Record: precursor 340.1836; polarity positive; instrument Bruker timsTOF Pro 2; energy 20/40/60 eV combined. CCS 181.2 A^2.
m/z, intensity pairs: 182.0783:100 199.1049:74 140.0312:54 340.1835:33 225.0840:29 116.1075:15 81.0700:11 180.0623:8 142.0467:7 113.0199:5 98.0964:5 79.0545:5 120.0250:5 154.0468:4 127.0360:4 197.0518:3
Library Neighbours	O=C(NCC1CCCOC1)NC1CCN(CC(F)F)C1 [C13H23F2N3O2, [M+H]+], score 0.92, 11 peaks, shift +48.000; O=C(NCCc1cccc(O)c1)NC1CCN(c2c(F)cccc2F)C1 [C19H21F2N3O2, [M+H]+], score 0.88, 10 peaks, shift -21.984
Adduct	[M+H]+
Neutral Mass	339.1758
Candidate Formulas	C17H23F2N3O2 (+1.4 ppm), C14H30ClN3O2S (+4.7 ppm), C13H30N3O3PS (+5.2 ppm); 32 CHNOPSFCl formulas within 10 ppm
Formula	C17H23F2N3O2
Fragments	225.0840 C11H11F2N2O+, 199.1049 C10H13F2N2+, 182.0783 C10H10F2N+, 140.0312 C7H4F2N+, 116.1075 C6H14NO+
Smiles	O=C(NCC1CCCC1O)NC1CCN(c2ccc(F)cc2F)C1
